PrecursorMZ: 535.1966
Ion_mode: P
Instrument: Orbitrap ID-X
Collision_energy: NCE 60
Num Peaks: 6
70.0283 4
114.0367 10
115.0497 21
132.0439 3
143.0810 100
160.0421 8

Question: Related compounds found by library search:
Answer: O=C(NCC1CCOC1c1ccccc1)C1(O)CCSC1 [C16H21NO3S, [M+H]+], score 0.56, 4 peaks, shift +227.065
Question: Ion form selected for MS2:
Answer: [M+NH4]+
Question: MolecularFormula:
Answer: C23H27N5O7S
Question: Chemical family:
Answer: Organic acids and derivatives > Carboxylic acids and derivatives > Amino acids, peptides, and analogues
Question: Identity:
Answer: piperacillin
Question: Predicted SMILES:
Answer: CCN1CCN(C(=O)NC(C(=O)NC2C(=O)N3C2SC(C)(C)C3C(=O)O)c2ccccc2)C(=O)C1=O
